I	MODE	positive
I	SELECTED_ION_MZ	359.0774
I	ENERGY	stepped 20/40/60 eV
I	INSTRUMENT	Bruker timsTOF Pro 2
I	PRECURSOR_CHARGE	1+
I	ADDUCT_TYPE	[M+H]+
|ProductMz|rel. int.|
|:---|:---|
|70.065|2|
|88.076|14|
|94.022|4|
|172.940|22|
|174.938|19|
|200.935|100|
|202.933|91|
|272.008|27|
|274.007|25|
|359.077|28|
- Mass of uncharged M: 358.0692
- Which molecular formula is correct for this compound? C15H20BrFN2O2
- Fragment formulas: 272.008 C11H12BrFNO+, 200.935 C7H3BrFO+, 172.940 C6H3BrF+, 94.022 C6H3F+, 88.076 C4H10NO+
- Top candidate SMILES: CC(C)(CNC(=O)c1ccc(F)cc1Br)N1CCOCC1
